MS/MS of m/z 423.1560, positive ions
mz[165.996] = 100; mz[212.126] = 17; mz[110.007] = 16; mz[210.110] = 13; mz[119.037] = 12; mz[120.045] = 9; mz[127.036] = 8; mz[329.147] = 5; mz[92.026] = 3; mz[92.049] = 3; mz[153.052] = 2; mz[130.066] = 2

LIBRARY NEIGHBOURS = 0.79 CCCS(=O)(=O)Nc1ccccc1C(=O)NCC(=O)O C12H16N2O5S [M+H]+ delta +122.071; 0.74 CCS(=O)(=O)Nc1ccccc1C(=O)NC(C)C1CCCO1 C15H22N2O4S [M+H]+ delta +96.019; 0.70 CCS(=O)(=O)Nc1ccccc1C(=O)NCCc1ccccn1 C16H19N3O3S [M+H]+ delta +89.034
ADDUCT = [M+H]+
FORMULA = C21H24F2N2O3S
FRAGMENTS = 212.126 C12H16F2N+, 210.110 C12H14F2N+, 165.996 C7H4NO2S+, 127.036 C7H5F2+, 120.045 C7H6NO+
SMILES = Fc1cc(CC2CCN(C(=O)c3ccccc3NS(=O)(=O)CC)CC2)ccc1F
INSTRUMENT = Bruker timsTOF Pro 2
COLLISION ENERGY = 60 eV
CCS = 192.9
